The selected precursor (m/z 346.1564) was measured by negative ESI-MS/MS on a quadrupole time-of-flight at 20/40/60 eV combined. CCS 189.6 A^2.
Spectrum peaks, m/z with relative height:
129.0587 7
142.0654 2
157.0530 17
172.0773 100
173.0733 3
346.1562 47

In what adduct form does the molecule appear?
[M-H]-
Neutral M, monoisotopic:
347.1634
PRECURSOR_FORMULA:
C21H20N3O2-
Label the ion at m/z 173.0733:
C10H9N2O-
Predicted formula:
C21H21N3O2
Calc. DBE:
13
Please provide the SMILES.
Cc1c(C(=O)NCC2CC2c2cccnc2)c2ccccc2n(C)c1=O
